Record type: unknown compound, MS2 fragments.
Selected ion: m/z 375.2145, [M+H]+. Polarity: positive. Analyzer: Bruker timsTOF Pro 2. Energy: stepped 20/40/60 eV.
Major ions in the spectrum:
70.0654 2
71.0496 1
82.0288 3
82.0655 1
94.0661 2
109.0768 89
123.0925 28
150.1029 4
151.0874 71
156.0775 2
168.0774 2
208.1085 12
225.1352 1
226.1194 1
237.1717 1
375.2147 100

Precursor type [M+H]+; M(neutral) = 375.2145 - 1.0073 = 374.2072 Da.
58 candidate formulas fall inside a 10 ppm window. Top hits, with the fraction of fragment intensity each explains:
C15H27FN6O4 -1.5 ppm, 100%
C18H26N6O3 +1.6 ppm, 100%
C16H31N4O4P -2.9 ppm, 100%
C13H27ClN10O +3.8 ppm, 100%
C17H30N2O7 +5.1 ppm, 100%
Both C18H26N6O3 and C17H30N2O7 annotate the same product ions, yet the formula is C18H26N6O3 (+1.6 ppm, RDBE 9).
Fragment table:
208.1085 C10H14N3O2+, loss of C8H13N3O
151.0874 C8H11N2O+, loss of C10H16N4O2
150.1029 C8H12N3+, loss of C10H15N3O3
123.0925 C7H11N2+, loss of C11H16N4O3
109.0768 C6H9N2+, loss of C12H18N4O3
82.0288 C4H4NO+, loss of C14H23N5O2
The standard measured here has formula C18H26N6O3 and structure Cc1cc(CCC(=O)NC2CCN(c3cc(=O)n(C)c(=O)n3C)C2)nn1C.
